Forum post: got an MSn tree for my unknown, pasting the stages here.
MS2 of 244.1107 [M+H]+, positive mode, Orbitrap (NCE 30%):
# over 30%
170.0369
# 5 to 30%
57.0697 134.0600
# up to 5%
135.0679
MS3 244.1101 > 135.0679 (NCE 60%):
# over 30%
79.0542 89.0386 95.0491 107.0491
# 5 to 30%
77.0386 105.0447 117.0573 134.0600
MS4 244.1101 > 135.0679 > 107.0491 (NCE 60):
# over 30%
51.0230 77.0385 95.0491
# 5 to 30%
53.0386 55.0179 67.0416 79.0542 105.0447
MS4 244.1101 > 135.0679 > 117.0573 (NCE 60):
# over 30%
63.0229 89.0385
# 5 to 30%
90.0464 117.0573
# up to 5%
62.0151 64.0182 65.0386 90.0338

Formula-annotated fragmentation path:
C12H19ClNO2+ -(C4H10ClO)-> C8H9NO+ -(CH2N)-> C7H7O+
C12H19ClNO2+ -(C4H10ClO)-> C8H9NO+ -(H2O)-> C8H7N+
Formula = C12H18ClNO2
Class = Benzenoids > Phenols > Halophenols
Smiles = CC(C)(C)NCC(O)c1ccc(O)cc1Cl
Name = Hoku-81
